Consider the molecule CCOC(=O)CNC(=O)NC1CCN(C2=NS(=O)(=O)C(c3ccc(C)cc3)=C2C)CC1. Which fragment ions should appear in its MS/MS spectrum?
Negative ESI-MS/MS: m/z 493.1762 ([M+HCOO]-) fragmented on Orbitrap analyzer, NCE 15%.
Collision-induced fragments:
peaks <- data.frame(mz = c(401.128, 44.998, 493.176, 337.167),
  int = c(100, 59, 20, 5))
